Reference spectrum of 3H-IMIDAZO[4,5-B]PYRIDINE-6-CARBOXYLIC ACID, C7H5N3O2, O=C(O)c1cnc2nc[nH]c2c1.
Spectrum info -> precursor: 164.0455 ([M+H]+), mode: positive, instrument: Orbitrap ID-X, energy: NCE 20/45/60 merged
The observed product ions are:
76.0179 3
93.0445 8
96.0442 2
103.0289 6
118.0399 15
120.0555 17
121.0395 6
136.0505 20
164.0455 100
